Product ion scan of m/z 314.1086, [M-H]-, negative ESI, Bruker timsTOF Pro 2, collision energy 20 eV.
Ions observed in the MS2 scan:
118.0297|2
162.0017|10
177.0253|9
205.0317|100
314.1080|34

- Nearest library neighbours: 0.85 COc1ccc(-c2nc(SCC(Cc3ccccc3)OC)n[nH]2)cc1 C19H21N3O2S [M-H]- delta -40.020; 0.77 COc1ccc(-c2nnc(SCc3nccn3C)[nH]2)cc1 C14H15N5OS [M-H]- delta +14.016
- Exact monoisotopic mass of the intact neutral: 315.1154
- Determine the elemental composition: C15H17N5OS
- Which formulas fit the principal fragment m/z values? 205.0317 C9H7N3OS-, 177.0253 C7H5N4S-
- Assigned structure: CCn1ccnc1CSc1nnc(-c2ccc(OC)cc2)[nH]1
